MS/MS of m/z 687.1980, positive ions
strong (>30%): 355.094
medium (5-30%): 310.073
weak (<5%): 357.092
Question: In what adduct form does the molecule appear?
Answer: [2M+Na]+
Question: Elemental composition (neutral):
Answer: C16H17ClN4O2
Question: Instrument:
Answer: Bruker timsTOF Pro 2
Question: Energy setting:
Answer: 60 eV
Question: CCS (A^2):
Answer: 273.7
